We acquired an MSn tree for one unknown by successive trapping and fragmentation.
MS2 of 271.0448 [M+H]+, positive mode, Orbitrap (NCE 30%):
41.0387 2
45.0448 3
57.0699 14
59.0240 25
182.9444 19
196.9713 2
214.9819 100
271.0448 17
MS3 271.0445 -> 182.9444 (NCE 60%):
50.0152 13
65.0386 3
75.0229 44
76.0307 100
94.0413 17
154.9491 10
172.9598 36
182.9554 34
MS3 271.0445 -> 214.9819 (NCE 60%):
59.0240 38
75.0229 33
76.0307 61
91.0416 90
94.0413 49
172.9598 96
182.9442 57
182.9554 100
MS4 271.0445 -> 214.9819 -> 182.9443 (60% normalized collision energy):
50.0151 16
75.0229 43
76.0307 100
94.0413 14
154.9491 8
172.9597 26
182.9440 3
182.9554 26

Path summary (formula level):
C11H16BrN2O+ -(C4H12N2)-> C7H4BrO+
C11H16BrN2O+ -(C4H8)-> C7H8BrN2O+ -(H4N2)-> C7H4BrO+
1. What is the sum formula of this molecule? C11H15BrN2O
2. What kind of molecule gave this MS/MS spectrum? Benzoic acids and derivatives
3. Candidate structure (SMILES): CCCCNNC(=O)c1ccc(Br)cc1
